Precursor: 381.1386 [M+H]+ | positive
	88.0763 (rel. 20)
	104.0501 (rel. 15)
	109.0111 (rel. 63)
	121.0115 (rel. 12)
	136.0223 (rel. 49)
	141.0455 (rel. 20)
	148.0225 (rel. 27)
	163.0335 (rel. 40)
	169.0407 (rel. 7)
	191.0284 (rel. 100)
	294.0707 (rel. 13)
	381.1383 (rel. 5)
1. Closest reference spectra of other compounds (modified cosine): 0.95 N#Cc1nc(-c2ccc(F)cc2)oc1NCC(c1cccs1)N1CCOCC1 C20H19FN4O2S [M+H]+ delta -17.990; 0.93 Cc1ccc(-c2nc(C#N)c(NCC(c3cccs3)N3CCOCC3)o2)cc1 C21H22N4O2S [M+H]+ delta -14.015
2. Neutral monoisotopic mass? 380.1307
3. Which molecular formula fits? C20H20N4O2S
4. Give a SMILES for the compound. C(#N)c1nc(-c2ccccc2)oc1NCC(c1cccs1)N1CCOCC1
5. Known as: 5-{[2-(morpholin-4-yl)-2-(thiophen-2-yl)ethyl]amino}-2-phenyl-1,3-oxazole-4-carbonitrile
6. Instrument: Bruker timsTOF Pro 2
7. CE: stepped 20/40/60 eV
8. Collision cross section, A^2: 192.3
